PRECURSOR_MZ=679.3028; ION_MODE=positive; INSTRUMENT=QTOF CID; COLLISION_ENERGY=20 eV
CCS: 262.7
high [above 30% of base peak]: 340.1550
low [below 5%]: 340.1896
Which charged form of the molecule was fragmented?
[2M+H]+
Mass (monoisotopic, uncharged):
339.1471
Neutral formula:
C20H21NO4
